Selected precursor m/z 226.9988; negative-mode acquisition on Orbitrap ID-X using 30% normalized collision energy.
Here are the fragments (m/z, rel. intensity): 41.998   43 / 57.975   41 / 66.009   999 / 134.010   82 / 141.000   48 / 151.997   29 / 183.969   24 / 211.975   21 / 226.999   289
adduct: [M-H]-
formula: C5H4N6O3S
smiles: CSc1nc2nnc([N+](=O)[O-])c(=O)n2[nH]1
name: Riamilovir
